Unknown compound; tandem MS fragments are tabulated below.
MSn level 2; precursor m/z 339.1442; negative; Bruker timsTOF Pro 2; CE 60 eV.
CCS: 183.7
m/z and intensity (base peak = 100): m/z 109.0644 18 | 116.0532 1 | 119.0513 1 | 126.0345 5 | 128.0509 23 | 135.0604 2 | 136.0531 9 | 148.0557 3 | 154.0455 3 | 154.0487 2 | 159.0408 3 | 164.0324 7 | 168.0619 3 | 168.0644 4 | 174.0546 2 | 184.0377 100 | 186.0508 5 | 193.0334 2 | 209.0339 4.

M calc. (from [M-H]-): 339.1442 + 1.0073 = 340.1515 Da
Formula: C16H19F3N4O, +1.1 ppm, RDBE 8 (one of 53 candidates at 10 ppm).
Annotated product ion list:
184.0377 C9H5F3N-, loss of C7H13N3O
159.0408 C8H6F3-, loss of C8H12N4O
154.0455 C8H6F2N-, loss of C8H12FN3O
136.0531 C6H6N3O-, loss of C10H12F3N
128.0509 C9H6N-, loss of C7H12F3N3O
126.0345 C9H4N-, loss of C7H14F3N3O
Assign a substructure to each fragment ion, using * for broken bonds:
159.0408 *c1cc(C(F)(F)F)ccc1C
It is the C16H19F3N4O compound drawn as Cc1ccc(C(F)(F)F)cc1NCC(=O)Nc1c(C)nn(C)c1C.
Be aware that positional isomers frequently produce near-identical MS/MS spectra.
